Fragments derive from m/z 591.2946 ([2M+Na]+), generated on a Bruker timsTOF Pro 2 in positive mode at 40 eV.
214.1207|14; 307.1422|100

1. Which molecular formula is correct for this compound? C17H20N2O2
2. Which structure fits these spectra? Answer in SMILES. O=C(c1ccc[nH]1)N(CCc1ccccc1)C1CCOC1
